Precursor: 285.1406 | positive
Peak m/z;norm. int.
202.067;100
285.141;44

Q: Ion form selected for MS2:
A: [M+H-H2O]+
Q: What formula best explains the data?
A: C17H19FN2O2
Q: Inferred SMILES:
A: C(=O)(NCC1(CO)CC1)c1ccc(-c2ccc(F)cc2)n1C
Q: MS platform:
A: Bruker timsTOF Pro 2
Q: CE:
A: 20 eV
Q: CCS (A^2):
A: 168.2
